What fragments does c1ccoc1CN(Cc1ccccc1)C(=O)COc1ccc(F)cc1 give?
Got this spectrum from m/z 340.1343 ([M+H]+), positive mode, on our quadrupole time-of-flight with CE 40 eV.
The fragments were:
81.0335:100[C5H5O+] 91.0546:29[C7H7+] 125.0400:3[C7H6FO+]
CCS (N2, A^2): 180.7
